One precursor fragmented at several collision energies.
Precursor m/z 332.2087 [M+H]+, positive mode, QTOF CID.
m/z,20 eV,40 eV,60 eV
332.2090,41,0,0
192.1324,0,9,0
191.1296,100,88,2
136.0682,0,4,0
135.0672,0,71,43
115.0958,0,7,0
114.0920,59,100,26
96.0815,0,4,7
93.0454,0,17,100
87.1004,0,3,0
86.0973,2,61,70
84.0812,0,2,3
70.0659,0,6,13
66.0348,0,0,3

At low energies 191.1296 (C10H15N4+) dominates the spectrum; 93.0454 (C5H5N2+) does so at high energies.
{"fragments": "191.1296 C10H15N4+; 135.0672 C6H7N4+; 114.0920 C6H12NO+; 93.0454 C5H5N2+; 86.0973 C5H12N+; 70.0659 C4H8N+", "formula": "C17H25N5O2", "smiles": "CC1CN(C)CC(c2nc(-c3ccc(NC(C)(C)C)cn3)no2)O1"}
